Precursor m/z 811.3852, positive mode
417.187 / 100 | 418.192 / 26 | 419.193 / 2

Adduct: [2M+Na]+
Formula: C20H25F3N4O
Fragments: 417.187 C20H25F3N4NaO+
Instrument: Bruker timsTOF Pro 2
Collision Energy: 20 eV
Ccs: 285.6
